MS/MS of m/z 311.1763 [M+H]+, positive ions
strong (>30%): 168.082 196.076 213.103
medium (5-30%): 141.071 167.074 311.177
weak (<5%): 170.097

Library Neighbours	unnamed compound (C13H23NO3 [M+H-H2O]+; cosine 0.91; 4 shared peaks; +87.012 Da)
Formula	C19H22N2O2
Smiles	Cc1nc(-c2ccccc2)ccc1C(=O)NC1(CO)CCCC1
Name	N-[1-(hydroxymethyl)cyclopentyl]-2-methyl-6-phenylpyridine-3-carboxamide
Instrument	Bruker timsTOF Pro 2
Collision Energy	40 eV
Ccs	182.2
